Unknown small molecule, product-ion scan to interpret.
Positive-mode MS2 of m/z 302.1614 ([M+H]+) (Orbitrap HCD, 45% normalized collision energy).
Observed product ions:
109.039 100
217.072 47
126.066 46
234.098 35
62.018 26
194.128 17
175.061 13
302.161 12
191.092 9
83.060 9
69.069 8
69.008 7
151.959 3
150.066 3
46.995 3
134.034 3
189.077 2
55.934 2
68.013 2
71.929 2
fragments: 234.098 C10H12N5O2+, 217.072 C10H9N4O2+, 194.128 C10H16N3O+, 191.092 C9H11N4O+, 175.061 C8H7N4O+, 126.066 C5H8N3O+, 109.039 C5H5N2O+, 83.060 C4H7N2+
formula: C15H19N5O2
rdbe: 9
groups: amide, pyrazole, pyrimidine
smiles: Cc1cc(=O)nc(-n2ncc(C(=O)NC3CCCC3)c2C)[nH]1
